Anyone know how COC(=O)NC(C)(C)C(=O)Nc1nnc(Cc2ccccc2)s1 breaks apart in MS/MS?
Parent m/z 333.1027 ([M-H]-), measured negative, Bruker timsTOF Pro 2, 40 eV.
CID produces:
ion at 109.0403, 100 (C5H5N2O-) | ion at 152.0463, 86 | ion at 258.0704, 77 (C13H12N3OS-) | ion at 301.0758, 20 (C14H13N4O2S-) | ion at 167.0565, 8 | ion at 190.0447, 4 (C9H8N3S-)
Collision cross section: 187.8
